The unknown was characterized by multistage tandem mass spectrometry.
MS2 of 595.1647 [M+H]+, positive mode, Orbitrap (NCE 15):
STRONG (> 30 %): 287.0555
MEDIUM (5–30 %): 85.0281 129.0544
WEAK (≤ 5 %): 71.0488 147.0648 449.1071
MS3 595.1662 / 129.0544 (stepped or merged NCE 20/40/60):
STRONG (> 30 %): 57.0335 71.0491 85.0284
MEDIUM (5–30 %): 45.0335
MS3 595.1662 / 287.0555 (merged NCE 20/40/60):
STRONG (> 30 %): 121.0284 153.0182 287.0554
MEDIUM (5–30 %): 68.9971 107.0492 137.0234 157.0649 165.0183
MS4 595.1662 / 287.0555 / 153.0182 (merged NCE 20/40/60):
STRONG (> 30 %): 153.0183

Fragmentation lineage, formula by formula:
C27H31O15+, minus C21H22O12 gives C6H9O3+
C27H31O15+, minus C12H20O9 gives C15H11O6+, minus C8H6O2 gives C7H5O4+
{"formula": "C27H30O15", "class": "Flavonoids / Flavonoid glycosides", "smiles": "CC1OC(OCC2OC(Oc3c(-c4ccc(O)cc4)oc4cc(O)cc(O)c4c3=O)C(O)C(O)C2O)C(O)C(O)C1O", "name": "Nicotiflorin", "reported_from": "Ginkgo biloba, Camellia sinensis and 136 more"}
